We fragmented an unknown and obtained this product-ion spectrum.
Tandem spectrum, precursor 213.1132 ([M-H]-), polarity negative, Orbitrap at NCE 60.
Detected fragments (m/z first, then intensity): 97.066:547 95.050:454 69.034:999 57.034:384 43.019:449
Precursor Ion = C11H17O4-
Formula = C11H18O4
Rdbe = 3
Smiles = O=C(O)C=CCCCCCCCC(=O)O
Name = (E)-2-Undecenedioic acid
